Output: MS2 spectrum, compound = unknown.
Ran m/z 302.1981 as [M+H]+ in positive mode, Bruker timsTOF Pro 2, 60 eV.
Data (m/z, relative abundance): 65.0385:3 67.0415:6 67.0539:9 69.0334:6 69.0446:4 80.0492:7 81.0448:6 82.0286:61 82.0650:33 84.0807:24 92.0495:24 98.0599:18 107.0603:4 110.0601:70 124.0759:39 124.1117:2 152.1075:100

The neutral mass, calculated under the [M+H]+ assumption, is 302.1981 - 1.0073 = 301.1908 Da.
Neutral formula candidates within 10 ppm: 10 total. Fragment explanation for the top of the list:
C16H23N5O +1.9 ppm, 100%
C13H24FN5O2 -1.9 ppm, 100%
C14H28N3O2P -3.6 ppm, 100%
C15H28ClN3O -4.2 ppm, 93%
C13H27N5OS -9.3 ppm, 100%
Result: C16H23N5O (+1.9 ppm, RDBE 8). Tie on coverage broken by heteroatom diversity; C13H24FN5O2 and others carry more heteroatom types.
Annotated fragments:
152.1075 C9H14NO+, loss of C7H10N4
124.0759 C7H10NO+, loss of C9H14N4
110.0601 C6H8NO+, loss of C10H16N4
82.0650 C5H8N+, loss of C11H16N4O
82.0286 C4H4NO+, loss of C12H20N4
Substructures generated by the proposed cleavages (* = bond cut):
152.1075 *CCCC(=O)N1CCCC(*)C1
124.0759 *CC(=O)N1CCCC(*)C1
110.0601 *C(=O)N1CCCC(*)C1
82.0650 *C1CCCN(*)C1
Formula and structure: C16H23N5O; C1CC(n2cccn2)CN(C(=O)CCCn2ccnc2C)C1
